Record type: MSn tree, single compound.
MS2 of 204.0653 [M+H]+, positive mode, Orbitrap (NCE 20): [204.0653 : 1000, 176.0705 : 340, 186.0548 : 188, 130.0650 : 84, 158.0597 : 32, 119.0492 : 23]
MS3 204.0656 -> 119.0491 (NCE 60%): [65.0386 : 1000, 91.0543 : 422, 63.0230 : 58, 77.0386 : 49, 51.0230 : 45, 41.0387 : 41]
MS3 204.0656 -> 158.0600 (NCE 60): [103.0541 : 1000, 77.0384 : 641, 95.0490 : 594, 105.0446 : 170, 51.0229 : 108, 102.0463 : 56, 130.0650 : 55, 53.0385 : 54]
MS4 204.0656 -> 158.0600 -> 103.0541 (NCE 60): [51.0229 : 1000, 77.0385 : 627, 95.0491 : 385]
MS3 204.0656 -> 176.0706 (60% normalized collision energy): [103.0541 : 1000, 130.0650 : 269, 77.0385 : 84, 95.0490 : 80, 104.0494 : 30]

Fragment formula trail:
C11H10NO3+ -(CH2O2)-> C10H8NO+ -(C2HNO)-> C8H7+
C11H10NO3+ -(CO)-> C10H10NO2+
formula	C11H9NO3
smiles	Cc1ccc(-c2ocnc2C(=O)O)cc1
